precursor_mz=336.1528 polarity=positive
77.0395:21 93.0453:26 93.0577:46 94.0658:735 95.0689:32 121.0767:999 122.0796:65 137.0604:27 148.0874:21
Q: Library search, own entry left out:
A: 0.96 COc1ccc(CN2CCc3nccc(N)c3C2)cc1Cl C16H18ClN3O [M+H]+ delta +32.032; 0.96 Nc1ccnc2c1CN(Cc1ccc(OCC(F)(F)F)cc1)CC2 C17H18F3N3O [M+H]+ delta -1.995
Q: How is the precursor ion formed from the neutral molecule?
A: [M+H]+
Q: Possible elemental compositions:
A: C12H17N9O3 (+0.3 ppm), C17H19F2N3O2 (+3.0 ppm), C11H21F4N3O4 (-3.9 ppm), C11H22ClN7O3 (-5.2 ppm); 43 CHNOPSFCl formulas within 10 ppm
Q: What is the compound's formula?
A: C17H19F2N3O2
Q: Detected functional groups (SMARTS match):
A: methoxy, tertiary amine, benzene ring, pyridine
Q: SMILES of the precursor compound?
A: COc1cc(CN2CCc3nccc(N)c3C2)ccc1OC(F)F
Q: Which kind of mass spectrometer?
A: Bruker timsTOF Pro 2
Q: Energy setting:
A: 60 eV
Q: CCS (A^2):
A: 180.4
